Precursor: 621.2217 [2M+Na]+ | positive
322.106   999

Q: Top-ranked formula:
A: C17H17NO4
Q: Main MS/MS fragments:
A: 322.106 C17H17NNaO4+
Q: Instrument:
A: Bruker timsTOF Pro 2
Q: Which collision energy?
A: stepped 20/40/60 eV
Q: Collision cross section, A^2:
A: 250.3
